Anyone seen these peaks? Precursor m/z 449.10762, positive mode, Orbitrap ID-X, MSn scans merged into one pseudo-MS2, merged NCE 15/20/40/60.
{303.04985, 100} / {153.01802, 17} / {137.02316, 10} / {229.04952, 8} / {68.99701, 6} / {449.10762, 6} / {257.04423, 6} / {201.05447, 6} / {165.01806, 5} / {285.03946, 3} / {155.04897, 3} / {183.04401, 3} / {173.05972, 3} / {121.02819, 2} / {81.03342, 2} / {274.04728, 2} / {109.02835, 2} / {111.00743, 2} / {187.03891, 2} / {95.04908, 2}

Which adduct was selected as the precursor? [M+H]+. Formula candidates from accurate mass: C21H20O11 (-0.5 ppm), C10H22ClF4N6O5P (-2.3 ppm), C20H19Cl2FN6O (+4.9 ppm); 167 CHNOPSFCl formulas within 5 ppm. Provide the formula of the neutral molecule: C21H20O11. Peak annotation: 303.04985 C15H11O7+, 153.01802 C7H5O4+, 68.99701 C3HO2+. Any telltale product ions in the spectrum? 153.01802 = flavonoid A-ring RDA ion (1,3A+). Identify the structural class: Phenylpropanoids and polyketides / Flavonoids. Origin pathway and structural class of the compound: Shikimates and Phenylpropanoids; Flavonoids. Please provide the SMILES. CC1OC(Oc2cc(O)c3c(=O)c(O)c(-c4ccc(O)c(O)c4)oc3c2)C(O)C(O)C1O. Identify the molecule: Vincetoxicoside B. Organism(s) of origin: Hypericum japonicum, Arabidopsis thaliana.
